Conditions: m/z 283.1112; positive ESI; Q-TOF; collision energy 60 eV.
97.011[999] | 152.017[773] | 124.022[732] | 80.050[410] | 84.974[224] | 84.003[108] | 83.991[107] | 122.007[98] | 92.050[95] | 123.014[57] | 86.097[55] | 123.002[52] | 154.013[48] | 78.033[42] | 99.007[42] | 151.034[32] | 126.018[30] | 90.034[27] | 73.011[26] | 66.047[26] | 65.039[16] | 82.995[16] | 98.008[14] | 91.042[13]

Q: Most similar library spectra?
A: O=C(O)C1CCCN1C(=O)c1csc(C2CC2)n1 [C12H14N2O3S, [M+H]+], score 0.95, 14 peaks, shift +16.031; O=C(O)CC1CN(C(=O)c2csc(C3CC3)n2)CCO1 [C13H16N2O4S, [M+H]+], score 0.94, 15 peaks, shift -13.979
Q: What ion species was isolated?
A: [M+H]+
Q: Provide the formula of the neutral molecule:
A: C13H18N2O3S
Q: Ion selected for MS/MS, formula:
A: C13H19N2O3S+
Q: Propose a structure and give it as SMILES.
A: CCCC(C)(NC(=O)c1csc(C2CC2)n1)C(=O)O
